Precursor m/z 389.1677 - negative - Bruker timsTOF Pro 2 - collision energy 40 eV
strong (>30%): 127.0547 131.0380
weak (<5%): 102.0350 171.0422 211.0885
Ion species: [M-H]-. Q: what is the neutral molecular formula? C24H23FN2O2. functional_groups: amide, benzene ring, piperidine, aryl fluoride. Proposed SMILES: O=C(NCc1ccccc1F)C1CCCN(C(=O)c2cccc3ccccc23)C1.
